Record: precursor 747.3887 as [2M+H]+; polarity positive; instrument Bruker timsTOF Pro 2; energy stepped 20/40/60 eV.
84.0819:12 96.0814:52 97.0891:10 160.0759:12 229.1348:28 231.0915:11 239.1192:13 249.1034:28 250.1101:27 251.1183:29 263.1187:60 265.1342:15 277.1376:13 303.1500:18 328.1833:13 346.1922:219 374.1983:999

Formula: C22H23N5O
Smiles: N12CCCC1CN(C(=O)c1cn(-c3ccc(C)cc3)nn1)c1ccccc1C2
